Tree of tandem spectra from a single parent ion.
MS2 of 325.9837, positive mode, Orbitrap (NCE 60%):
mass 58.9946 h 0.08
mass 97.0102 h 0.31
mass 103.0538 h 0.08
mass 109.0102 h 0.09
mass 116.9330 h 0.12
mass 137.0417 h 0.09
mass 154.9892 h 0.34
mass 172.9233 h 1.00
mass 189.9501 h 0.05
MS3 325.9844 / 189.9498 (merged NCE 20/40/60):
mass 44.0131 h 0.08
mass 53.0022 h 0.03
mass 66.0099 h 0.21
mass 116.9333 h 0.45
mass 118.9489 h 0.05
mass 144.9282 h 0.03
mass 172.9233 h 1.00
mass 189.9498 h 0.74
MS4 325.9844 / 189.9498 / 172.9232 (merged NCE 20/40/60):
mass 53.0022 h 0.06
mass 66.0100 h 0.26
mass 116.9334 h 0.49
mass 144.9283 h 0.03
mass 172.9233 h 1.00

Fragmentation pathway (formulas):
C13H13BrNO2S+, minus C8H8S gives C5H5BrNO2+, minus H3N gives C5H2BrO2+
ADDUCT	[M+H]+
FORMULA	C13H12BrNO2S
SMILES	O=C(NCC1(c2ccsc2)CC1)c1ccc(Br)o1
